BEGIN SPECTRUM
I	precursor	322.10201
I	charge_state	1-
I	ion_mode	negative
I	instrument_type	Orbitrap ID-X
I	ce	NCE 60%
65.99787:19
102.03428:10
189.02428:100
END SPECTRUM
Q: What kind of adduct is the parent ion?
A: [M-H]-
Q: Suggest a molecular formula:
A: C18H17N3OS
Q: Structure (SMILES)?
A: Cc1ccc(C(=O)c2sc(NCc3ccccc3)nc2N)cc1
